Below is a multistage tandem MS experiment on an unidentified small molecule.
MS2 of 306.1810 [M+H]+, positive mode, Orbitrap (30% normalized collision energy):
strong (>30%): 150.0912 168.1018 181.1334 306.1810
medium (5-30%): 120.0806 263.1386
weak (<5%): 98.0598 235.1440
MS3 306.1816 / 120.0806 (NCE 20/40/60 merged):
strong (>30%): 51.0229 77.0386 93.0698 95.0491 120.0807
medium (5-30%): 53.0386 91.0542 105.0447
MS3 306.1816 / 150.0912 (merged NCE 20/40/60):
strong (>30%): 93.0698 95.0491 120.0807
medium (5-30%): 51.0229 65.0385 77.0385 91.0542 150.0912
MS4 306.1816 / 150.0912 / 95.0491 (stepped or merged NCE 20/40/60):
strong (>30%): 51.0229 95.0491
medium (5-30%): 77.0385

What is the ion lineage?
C16H24N3O3+, minus C8H14N2O3 gives C8H10N+
C16H24N3O3+, minus C7H12N2O2 gives C9H12NO+, minus C3H5N gives C6H7O+
{"formula": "C16H23N3O3", "smiles": "O=C1CC(C(=O)N(C)Cc2ncc(C)c(OC)c2C)CN1C"}
